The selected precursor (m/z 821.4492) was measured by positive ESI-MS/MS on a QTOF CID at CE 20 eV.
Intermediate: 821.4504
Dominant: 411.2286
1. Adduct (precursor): [2M+H]+
2. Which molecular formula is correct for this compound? C24H30N2O4
3. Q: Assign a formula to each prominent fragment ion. 411.2286 C24H31N2O4+
